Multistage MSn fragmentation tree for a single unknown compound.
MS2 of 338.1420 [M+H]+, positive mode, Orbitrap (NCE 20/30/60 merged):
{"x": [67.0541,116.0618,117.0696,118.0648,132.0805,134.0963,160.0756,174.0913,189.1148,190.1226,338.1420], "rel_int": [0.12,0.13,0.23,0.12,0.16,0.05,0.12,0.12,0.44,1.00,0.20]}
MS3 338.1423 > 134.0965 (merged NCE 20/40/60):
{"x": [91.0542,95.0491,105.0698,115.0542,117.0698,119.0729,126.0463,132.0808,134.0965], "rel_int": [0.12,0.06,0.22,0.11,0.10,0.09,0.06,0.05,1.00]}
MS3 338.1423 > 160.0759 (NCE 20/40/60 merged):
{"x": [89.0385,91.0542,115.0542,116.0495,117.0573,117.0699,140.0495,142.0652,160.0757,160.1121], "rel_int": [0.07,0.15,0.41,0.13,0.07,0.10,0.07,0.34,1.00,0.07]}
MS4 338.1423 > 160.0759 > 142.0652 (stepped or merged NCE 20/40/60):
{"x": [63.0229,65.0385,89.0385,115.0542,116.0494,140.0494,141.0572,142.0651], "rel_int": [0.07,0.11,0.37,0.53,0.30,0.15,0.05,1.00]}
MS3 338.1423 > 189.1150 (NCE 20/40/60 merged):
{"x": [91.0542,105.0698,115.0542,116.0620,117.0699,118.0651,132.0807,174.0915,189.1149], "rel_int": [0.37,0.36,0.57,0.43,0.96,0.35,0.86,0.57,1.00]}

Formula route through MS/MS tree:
C17H24NO4S+ -(C8H12O4S)-> C9H12N+
C17H24NO4S+ -(C7H14O3S)-> C10H10NO+ -(H2O)-> C10H8N+
C17H24NO4S+ -(C5H9O3S)-> C12H15NO+
FORMULA	C17H23NO4S
SMILES	c1cccc2c1CN(C(=O)C(C)S(=O)(=O)C1CCOCC1)CC2
